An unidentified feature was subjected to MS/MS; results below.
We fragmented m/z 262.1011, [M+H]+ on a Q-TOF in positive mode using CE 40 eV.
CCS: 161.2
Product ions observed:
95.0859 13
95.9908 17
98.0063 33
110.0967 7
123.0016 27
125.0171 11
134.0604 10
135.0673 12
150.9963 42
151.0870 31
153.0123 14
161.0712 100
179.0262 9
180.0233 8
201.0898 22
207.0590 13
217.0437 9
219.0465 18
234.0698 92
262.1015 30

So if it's [M+H]+, the molecule itself is 262.1011 - 1.0073 = 261.0938 Da.
Note: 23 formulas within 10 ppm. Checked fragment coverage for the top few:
C5H17ClFN7S -0.2 ppm, 56%
C13H15N3OS +0.9 ppm, 96%
C12H17ClFNO2 +2.4 ppm, 52%
C11H17FNO3P +3.1 ppm, 54%
m/z 95.0859 fits C13H15N3OS (as C7H11+) and rules out C5H17ClFN7S.
Record: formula C13H15N3OS; mass accuracy +0.9 ppm; RDBE 8; chosen by fragment support.
What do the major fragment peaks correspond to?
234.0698 C11H12N3OS+, loss of ethylene (C2H4)
219.0465 C10H9N3OS+, loss of C3H7
153.0123 C6H5N2OS+, loss of C7H11N
150.9963 C6H3N2OS+, loss of C7H13N
125.0171 C5H5N2S+, loss of C8H11NO
123.0016 C5H3N2S+, loss of C8H13NO
95.0859 C7H11+, loss of C6H5N3OS
Matched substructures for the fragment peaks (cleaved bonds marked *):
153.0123 *C(=O)c1csc2cncn12
150.9963 *C(=O)c1csc2cncn12
125.0171 *c1csc2cncn12
123.0016 *c1csc2cncn12
Pretty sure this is O=C(c1csc2cncn12)N1CCCC12CCC2 - formula checks out as C13H15N3OS.
